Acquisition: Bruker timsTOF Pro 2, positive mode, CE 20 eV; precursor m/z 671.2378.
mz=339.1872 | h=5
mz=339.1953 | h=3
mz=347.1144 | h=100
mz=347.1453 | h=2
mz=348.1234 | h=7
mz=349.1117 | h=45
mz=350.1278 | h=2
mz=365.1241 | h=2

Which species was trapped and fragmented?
[2M+Na]+
Determine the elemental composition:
C16H21ClN2O3
Equivalents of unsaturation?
7
